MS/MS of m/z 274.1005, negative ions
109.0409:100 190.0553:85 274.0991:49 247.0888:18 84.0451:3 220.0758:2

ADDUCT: [M-H]-
NEUTRAL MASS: 275.1070
FORMULA: C14H14FN3O2
FRAGMENTS: 247.0888 C13H12FN2O2-; 109.0409 C5H5N2O-
RDBE: 9
SMILES: Cc1cc(F)cc(C(=O)NCc2nnc(C3CC3)o2)c1
INSTRUMENT: Bruker timsTOF Pro 2
COLLISION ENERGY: 20 eV
CCS: 169.6
